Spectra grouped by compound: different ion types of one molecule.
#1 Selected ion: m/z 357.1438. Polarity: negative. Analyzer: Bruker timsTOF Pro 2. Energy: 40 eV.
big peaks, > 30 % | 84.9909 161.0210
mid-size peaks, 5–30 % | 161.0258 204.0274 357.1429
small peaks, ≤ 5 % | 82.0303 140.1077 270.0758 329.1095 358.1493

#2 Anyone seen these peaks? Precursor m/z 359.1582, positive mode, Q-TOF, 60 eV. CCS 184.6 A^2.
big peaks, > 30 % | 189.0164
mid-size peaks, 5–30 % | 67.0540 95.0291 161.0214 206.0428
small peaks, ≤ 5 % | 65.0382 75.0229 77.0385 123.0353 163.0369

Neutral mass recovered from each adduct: 358.1511 from 357.1438 as [M-H]-; 358.1509 from 359.1582 as [M+H]+.
1. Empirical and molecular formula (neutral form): C17H21F3N2O3
2. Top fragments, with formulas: from the [M-H]- precursor, 270.0758 C13H11F3NO2-, 204.0274 C8H5F3NO2-, 84.9909 CF3O-
3. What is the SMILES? O=C(NC1CCCC1N1CCC(O)C1)c1ccc(OC(F)(F)F)cc1
